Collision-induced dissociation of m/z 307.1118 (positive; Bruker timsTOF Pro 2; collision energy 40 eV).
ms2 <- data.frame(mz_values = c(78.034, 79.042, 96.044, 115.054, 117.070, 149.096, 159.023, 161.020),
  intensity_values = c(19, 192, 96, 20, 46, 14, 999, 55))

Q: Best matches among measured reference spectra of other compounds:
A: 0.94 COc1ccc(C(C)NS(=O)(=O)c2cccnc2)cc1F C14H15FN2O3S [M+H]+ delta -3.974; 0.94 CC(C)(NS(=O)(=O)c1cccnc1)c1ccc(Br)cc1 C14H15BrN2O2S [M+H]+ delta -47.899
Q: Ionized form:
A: [M+H]+
Q: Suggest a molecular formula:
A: C15H18N2O3S
Q: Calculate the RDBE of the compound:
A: 8
Q: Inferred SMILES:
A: COCC(C)(NS(=O)(=O)c1cccnc1)c1ccccc1
